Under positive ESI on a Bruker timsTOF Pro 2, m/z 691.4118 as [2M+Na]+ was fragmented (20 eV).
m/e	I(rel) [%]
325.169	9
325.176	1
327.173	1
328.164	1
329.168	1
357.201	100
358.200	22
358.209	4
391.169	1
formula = C16H26N6O2
fragments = 357.201 C16H26N6NaO2+
smiles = Cn1cnnc1CC1(O)CCCN(Cc2nc(C(C)(C)C)no2)C1
